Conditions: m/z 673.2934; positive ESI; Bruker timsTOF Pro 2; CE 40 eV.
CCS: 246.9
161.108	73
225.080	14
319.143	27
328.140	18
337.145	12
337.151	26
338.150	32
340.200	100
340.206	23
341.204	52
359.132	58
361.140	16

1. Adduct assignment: [2M+H]+
2. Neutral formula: C15H20N4O5
3. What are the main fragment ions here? 337.151 C15H21N4O5+
4. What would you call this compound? 1-({1-[2-(morpholin-4-yl)-2-oxoethyl]-1H-pyrazol-4-yl}carbamoyl)cyclobutane-1-carboxylic acid
5. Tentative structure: O=C(Cn1cc(NC(=O)C2(C(=O)O)CCC2)cn1)N1CCOCC1
